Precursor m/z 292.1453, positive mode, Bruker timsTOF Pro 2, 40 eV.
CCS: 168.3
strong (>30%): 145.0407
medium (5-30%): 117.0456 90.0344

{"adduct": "[M+H]+", "neutral_mass": "291.1372", "precursor_ion": "C18H18N3O+", "fragments": "145.0407 C8H5N2O+; 117.0456 C7H5N2+", "formula": "C18H17N3O", "rdbe": "12", "smiles": "O=C(c1cccc2cn[nH]c12)N1CC(Cc2ccccc2)C1", "name": "7-(3-benzylazetidine-1-carbonyl)-1H-indazole"}
